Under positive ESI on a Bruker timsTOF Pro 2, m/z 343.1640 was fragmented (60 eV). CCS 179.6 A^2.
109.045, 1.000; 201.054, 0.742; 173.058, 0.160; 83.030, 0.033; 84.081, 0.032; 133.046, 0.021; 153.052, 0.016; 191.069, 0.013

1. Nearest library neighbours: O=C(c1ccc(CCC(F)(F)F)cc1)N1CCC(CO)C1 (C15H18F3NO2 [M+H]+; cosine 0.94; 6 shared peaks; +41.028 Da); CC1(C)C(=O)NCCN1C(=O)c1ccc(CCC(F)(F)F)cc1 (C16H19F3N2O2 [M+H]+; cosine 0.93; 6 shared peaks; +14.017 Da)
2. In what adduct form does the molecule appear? [M+H]+
3. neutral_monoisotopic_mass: 342.1555
4. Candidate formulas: C17H21F3N2O2 (+3.5 ppm), C16H23FN2O5 (-6.9 ppm), C17H27O5P (-8.4 ppm); 53 CHNOPSFCl formulas within 10 ppm
5. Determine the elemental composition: C17H21F3N2O2
6. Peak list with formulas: 201.054 C10H8F3O+; 173.058 C9H8F3+; 84.081 C5H10N+
7. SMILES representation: NC(=O)CC1CCCCN1C(=O)c1ccc(CCC(F)(F)F)cc1
8. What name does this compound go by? 2-{1-[4-(3,3,3-trifluoropropyl)benzoyl]piperidin-2-yl}acetamide
